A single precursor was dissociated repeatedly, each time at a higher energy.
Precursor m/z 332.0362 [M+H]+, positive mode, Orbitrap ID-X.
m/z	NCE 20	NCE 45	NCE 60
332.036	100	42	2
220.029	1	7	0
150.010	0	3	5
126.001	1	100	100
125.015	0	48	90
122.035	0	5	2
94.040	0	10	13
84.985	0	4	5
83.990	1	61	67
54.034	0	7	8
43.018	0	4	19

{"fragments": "125.015 C7H6Cl+", "formula": "C14H10ClN5OS", "smiles": "Cc1cc(-c2nn3c(Cc4ccc(Cl)cc4)nnc3s2)no1"}
